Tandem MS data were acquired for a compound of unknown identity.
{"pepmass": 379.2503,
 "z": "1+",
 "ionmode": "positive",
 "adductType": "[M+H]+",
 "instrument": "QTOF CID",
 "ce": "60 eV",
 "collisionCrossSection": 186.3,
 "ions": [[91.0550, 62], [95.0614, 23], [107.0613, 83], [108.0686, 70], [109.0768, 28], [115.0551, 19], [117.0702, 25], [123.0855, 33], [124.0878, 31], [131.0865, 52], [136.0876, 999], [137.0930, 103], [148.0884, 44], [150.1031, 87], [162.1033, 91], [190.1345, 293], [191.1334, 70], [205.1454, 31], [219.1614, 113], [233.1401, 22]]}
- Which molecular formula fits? C23H30N4O
- Connectivity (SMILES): Cc1cc(N2CCC(N(C)C(=O)CC3CC3c3ccccc3)CC2)nc(C)n1
